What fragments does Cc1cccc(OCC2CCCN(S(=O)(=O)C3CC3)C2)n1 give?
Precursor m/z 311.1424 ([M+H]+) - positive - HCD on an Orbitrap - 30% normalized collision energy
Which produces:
m/z (Th) | intensity
96.0804 | 6.8
97.0881 | 2.0
110.0596 | 5.8
134.0267 | 4.8
138.1274 | 8.3
148.0423 | 56.8
202.0896 | 100.0
311.1430 | 4.4
